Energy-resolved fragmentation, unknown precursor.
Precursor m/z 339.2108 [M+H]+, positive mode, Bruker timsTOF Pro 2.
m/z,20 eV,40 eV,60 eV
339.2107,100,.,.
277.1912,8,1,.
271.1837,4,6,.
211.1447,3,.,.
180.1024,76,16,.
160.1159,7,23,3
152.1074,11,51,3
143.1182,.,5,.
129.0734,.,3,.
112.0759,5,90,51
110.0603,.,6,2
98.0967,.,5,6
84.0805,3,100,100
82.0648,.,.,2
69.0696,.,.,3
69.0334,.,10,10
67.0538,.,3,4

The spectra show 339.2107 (C18H31N2O2S+) as the strongest signal at low energy, with 84.0805 (C5H10N+) taking its place at high energy.
FRAGMENTS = 180.1024 C10H14NO2+, 160.1159 C8H18NS+, 152.1074 C9H14NO+, 112.0759 C6H10NO+, 84.0805 C5H10N+
FORMULA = C18H30N2O2S
SMILES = O=C(C1CCCN(C(=O)C2CC2)C1)N(C)C1CCC(SCC)C1
NAME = 1-cyclopropanecarbonyl-N-[3-(ethylsulfanyl)cyclopentyl]-N-methylpiperidine-3-carboxamide
